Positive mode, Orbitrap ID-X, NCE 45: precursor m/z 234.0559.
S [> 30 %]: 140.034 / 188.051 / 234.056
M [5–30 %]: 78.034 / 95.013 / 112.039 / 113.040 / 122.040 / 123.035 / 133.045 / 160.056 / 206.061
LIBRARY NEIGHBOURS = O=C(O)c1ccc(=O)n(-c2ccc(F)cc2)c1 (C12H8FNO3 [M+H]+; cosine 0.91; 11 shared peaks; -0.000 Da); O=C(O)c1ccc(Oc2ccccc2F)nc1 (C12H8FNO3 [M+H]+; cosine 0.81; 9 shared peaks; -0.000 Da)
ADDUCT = [M+H]+
FORMULA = C12H8FNO3
FRAGMENTS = 188.051 C11H7FNO+, 140.034 C6H6NO3+, 78.034 C5H4N+
NAME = 1-(3-fluorophenyl)-6-oxo-1,6-dihydropyridine-3-carboxylic acid
SMILES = O=C(O)c1ccc(=O)n(-c2cccc(F)c2)c1
